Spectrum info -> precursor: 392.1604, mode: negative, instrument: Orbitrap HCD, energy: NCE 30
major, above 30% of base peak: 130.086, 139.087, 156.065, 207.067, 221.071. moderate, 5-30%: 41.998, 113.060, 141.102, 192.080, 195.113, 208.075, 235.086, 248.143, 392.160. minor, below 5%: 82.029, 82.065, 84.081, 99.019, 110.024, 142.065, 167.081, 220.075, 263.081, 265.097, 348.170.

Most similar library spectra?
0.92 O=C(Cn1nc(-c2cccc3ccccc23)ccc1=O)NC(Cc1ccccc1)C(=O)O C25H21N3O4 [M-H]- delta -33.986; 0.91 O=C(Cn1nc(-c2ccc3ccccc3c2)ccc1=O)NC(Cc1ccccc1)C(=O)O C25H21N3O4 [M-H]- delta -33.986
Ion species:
[M-H]-
Which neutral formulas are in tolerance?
C15H25F6N3S (+0.9 ppm), C21H26F2NO2P (+1.9 ppm), C22H23N3O4 (-3.0 ppm); 50 CHNOPSFCl formulas within 5 ppm
Which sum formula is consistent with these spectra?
C22H23N3O4
Annotated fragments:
221.071 C14H9N2O-; 156.065 C7H10NO3-; 130.086 C6H12NO2-
In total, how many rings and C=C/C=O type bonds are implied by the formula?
13
What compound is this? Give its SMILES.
CC(C)CC(NC(=O)Cn1nc(-c2cccc3ccccc23)ccc1=O)C(=O)O
